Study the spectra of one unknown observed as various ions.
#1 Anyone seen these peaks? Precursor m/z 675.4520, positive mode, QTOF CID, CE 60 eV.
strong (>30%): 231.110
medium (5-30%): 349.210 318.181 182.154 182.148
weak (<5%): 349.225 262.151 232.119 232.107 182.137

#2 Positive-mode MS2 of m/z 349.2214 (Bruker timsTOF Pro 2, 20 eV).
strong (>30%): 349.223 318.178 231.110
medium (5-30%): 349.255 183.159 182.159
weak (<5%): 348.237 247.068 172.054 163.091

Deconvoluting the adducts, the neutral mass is 326.2314 from 675.4520 as [2M+Na]+; 326.2322 from 349.2214 as [M+Na]+.
Elemental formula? C16H30N4O3
Major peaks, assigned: from the [M+Na]+ precursor, 318.178 C15H25N3NaO3+; 231.110 C11H16N2NaO2+
What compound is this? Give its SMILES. CNC(=O)NC(=O)C(C)NCC1(N2CCOCC2)CCCCC1
